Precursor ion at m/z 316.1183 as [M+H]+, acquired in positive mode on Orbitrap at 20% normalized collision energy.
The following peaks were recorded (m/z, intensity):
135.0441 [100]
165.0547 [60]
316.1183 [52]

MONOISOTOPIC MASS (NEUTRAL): 315.1107
Molecular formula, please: C17H17NO5
Interpreted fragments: 165.0547 C9H9O3+, 135.0441 C8H7O2+
Any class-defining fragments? 135.0441 = methylenedioxybenzyl or methoxybenzoyl
Propose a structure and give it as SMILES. N(Cc1ccc2c(c1)OCO2)C(=O)c1c(OC)cccc1OC
